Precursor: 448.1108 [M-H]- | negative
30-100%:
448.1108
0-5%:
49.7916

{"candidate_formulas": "C14H30Cl2N5O3PS (-0.7 ppm), C15H23ClF3N3O7 (+0.9 ppm), C21H24ClN3O4S (+1.0 ppm); 141 CHNOPSFCl formulas within 5 ppm", "formula": "C21H24ClN3O4S", "rdbe": "11", "instrument": "Orbitrap ID-X", "collision_energy": "NCE 20%"}
